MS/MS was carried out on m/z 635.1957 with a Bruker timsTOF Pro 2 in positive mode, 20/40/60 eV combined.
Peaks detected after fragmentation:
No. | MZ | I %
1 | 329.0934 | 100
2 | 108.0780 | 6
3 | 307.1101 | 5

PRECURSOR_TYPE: [2M+Na]+. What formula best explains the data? C15H18N2O3S. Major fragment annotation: 108.0780 C5H11NNa+. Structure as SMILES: c12ccsc1cc(C(=O)NC(C)(CC(=O)O)C(C)C)cn2.
